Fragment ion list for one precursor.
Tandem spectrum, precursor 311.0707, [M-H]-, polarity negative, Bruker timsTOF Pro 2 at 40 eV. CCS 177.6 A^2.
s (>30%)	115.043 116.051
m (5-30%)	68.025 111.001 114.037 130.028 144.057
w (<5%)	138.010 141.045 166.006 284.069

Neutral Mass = 312.0778
Precursor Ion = C16H12ClN4O-
Fragments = 116.051 C8H6N-; 115.043 C8H5N-; 68.025 C2H2N3-
Formula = C16H13ClN4O
Rdbe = 12
Groups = amide, benzene ring, aryl chloride
Smiles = O=C(NCc1ccc(Cl)cc1)c1cccc(-n2ccnn2)c1
